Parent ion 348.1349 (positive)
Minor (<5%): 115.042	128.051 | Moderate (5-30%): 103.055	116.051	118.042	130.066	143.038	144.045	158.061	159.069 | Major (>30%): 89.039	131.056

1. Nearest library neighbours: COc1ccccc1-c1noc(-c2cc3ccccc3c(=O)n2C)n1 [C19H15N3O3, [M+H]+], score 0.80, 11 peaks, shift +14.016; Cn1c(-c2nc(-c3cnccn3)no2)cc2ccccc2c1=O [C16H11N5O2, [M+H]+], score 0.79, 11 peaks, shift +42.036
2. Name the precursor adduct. [M+H]+
3. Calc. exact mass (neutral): 347.1270
4. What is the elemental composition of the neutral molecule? C20H17N3O3
5. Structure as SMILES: COCc1ccc(-c2noc(-c3cc4ccccc4c(=O)n3C)n2)cc1
6. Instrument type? Bruker timsTOF Pro 2
7. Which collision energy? 60 eV
8. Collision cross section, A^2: 189.4
